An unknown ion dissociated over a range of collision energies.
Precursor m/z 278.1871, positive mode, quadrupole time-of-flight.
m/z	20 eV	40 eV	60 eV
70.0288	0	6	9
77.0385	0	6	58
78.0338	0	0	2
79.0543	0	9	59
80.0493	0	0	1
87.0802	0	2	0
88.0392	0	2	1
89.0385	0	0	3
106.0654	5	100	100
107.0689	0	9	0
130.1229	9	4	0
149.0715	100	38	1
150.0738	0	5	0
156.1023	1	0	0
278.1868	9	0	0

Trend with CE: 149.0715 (C8H9N2O+) dominant early, 106.0654 (C7H8N+) dominant late.
adduct: [M+H]+
fragments: 149.0715 C8H9N2O+; 106.0654 C7H8N+; 79.0543 C6H7+; 77.0385 C6H5+
formula: C15H23N3O2
smiles: CCC1(C)CN(C(=O)NCc2cccc(C)n2)CCO1
